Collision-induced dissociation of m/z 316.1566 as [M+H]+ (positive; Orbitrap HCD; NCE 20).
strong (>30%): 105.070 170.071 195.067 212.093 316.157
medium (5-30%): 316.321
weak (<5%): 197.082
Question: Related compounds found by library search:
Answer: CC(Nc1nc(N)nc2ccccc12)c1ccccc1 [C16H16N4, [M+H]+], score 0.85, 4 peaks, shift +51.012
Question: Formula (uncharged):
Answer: C19H17N5
Question: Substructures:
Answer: aniline nitrogen, nitrile, guanidine, benzene ring, pyridine
Question: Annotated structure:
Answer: CC(N=C(NC#N)Nc1cccc2ncccc12)c1ccccc1
